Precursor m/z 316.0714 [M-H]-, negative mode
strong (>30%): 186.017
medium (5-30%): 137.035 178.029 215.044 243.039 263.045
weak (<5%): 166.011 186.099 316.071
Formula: C13H11F4N3O2
Precursor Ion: C13H10F4N3O2-
Fragments: 263.045 C10H7F4N2O2-, 243.039 C10H6F3N2O2-, 215.044 C9H6F3N2O-, 186.017 C8H3F3NO-, 137.035 C6H5N2O2-
Groups: amide, nitrile, benzene ring, trifluoromethyl, aryl fluoride
Smiles: CN(CCC#N)C(=O)C(=O)Nc1cc(C(F)(F)F)ccc1F
Instrument: Bruker timsTOF Pro 2
Collision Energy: 20 eV
Ccs: 165.9
